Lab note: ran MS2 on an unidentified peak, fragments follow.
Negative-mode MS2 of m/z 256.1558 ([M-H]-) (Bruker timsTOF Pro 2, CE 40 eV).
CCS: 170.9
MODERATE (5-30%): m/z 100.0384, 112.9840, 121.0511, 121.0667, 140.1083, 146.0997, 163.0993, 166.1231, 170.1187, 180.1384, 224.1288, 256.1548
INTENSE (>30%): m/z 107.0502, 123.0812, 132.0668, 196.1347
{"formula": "C13H23NO4", "smiles": "C1(C)(C)C(C(=O)NC(CCOC)C(=O)O)C1(C)C", "name": "4-methoxy-2-[(2,2,3,3-tetramethylcyclopropyl)formamido]butanoic acid"}
